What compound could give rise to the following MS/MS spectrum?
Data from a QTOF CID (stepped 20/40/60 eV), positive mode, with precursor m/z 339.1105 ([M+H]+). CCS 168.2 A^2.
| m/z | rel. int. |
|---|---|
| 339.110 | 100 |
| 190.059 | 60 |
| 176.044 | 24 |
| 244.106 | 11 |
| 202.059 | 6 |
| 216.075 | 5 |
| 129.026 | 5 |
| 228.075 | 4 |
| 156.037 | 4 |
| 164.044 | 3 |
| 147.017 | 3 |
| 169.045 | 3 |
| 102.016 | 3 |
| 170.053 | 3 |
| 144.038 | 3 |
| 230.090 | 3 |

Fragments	244.106 C11H13F3N3+, 190.059 C7H7F3N3+, 176.044 C6H5F3N3+
Formula	C12H17F3N4O2S
Smiles	C(NS(C)(=O)=O)C1CCCN(c2nccc(C(F)(F)F)n2)C1
